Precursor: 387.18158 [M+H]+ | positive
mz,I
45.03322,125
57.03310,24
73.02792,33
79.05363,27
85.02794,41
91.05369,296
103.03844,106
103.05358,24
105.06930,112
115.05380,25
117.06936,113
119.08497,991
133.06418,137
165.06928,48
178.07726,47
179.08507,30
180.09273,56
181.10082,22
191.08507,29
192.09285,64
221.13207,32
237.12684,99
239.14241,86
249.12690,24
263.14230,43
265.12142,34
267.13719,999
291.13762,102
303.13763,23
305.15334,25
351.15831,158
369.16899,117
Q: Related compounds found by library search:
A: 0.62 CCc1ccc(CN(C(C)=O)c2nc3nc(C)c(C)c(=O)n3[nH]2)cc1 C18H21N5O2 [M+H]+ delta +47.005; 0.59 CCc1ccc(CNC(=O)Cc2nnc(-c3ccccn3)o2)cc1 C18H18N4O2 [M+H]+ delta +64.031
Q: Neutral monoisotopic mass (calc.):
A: 386.1729
Q: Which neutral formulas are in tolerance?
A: C23H30OS2 (+1.3 ppm), C20H26ClF3N2 (+1.7 ppm), C22H26O6 (+3.5 ppm); 49 CHNOPSFCl formulas within 5 ppm
Q: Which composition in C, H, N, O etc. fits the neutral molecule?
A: C22H26O6
Q: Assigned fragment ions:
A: 351.15831 C22H23O4+, 267.13719 C18H19O2+, 133.06418 C9H9O+, 119.08497 C9H11+, 91.05369 C7H7+
Q: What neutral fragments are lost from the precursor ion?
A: H4O2 (two waters) to 351.15831
Q: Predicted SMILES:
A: CCc1ccc(Cc2ccc3c(c2)C2(OC3)OC(CO)C(O)C(O)C2O)cc1
Q: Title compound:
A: Tofogliflozin
Q: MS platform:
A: Orbitrap ID-X
Q: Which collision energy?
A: stepped or merged NCE 15/20/60
